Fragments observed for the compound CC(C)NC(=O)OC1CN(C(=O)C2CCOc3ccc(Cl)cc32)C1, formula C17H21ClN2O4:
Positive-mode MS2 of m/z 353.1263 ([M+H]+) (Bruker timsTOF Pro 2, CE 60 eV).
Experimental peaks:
77.039 [19] [C6H5+] 103.055 [100] [C8H7+] 131.049 [20] [C9H7O+] 132.057 [48] 139.031 [72] [C8H8Cl+] 167.026 [34] [C9H8ClO+]
CCS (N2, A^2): 176.2
